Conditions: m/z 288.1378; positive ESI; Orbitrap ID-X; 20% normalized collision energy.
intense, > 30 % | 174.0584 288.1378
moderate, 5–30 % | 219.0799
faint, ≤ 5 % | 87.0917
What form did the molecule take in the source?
[M+H]+
Candidate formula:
C12H21N3O3S
In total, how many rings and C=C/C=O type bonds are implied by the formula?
4
Any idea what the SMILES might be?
O=C(C1CCCN1S(=O)(=O)C1CC1)N1CCNCC1
Name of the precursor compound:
1-[1-(cyclopropanesulfonyl)pyrrolidine-2-carbonyl]piperazine
